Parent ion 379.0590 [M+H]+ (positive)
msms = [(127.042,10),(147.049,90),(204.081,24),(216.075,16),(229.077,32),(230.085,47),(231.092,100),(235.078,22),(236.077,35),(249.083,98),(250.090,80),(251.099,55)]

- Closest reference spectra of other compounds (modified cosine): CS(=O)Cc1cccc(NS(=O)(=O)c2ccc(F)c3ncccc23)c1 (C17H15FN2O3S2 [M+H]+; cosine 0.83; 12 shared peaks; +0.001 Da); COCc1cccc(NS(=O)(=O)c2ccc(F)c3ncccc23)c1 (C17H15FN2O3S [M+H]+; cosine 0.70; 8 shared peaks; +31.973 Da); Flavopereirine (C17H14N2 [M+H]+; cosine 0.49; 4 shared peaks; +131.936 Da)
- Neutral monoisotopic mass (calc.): 378.0508
- Formula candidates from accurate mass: C11H12ClF5N4O3 (-0.2 ppm), C17H15FN2O3S2 (+2.4 ppm), C14H7N10O2P (+6.9 ppm), C13H19Cl2F3N2OS (-7.9 ppm); 194 CHNOPSFCl formulas within 10 ppm
- Molecular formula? C17H15FN2O3S2
- What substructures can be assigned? aniline nitrogen, sulfonamide, benzene ring, pyridine, aryl fluoride
- Proposed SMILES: CS(=O)Cc1ccccc1NS(=O)(=O)c1ccc(F)c2ncccc12
- State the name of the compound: 8-fluoro-N-[2-(methanesulfinylmethyl)phenyl]quinoline-5-sulfonamide
- MS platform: Bruker timsTOF Pro 2
- Collision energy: 60 eV
- CCS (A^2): 180.2
